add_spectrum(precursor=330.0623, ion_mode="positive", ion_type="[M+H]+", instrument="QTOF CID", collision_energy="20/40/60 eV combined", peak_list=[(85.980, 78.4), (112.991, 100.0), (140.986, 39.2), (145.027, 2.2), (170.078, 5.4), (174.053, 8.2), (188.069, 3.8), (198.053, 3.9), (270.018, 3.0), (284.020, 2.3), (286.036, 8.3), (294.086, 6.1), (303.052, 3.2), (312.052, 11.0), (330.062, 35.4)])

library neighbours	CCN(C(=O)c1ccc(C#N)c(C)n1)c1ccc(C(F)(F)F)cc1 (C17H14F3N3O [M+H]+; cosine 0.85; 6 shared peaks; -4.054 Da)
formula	C14H11ClF3N3O
precursor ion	C14H12ClF3N3O+
neutral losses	H2O (water) to 312.052
smiles	FC(F)(F)c1ccc(N(CC)C(=O)c2ncncc2Cl)cc1
